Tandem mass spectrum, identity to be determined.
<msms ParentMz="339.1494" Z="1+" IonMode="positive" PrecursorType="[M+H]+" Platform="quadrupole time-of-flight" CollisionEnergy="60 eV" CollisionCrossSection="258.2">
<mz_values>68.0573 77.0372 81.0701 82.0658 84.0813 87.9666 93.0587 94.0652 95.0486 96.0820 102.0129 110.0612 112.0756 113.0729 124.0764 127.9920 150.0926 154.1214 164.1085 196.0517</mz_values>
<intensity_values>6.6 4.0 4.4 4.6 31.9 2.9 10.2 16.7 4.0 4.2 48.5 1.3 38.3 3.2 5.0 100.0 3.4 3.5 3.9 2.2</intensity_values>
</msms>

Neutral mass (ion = [M+H]+): 339.1494 - 1.0073 = 338.1421 Da.
Mass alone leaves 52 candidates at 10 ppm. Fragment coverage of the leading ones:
C15H22N4O3S +2.5 ppm, 96%
C9H23N8O2PS +5.6 ppm, 97%
C12H20F2N4O5 +5.8 ppm, 96%
Fragment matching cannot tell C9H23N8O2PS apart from C15H22N4O3S; the correct formula is C15H22N4O3S (+2.5 ppm, RDBE 7).
Proposed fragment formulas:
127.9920 C3H2N3OS+, loss of C12H21NO2
112.0756 C6H10NO+, loss of C9H13N3O2S
102.0129 C2H4N3S+, loss of C13H19NO3
94.0652 C6H8N+, loss of C9H15N3O3S
84.0813 C5H10N+, loss of C10H13N3O3S; tetrahydropyridinium (piperidine type)
Best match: 1-[2-(1-methoxycyclobutyl)acetyl]-N-(1,3,4-thiadiazol-2-yl)piperidine-4-carboxamide (C15H22N4O3S), SMILES c1(NC(=O)C2CCN(C(=O)CC3(OC)CCC3)CC2)nncs1
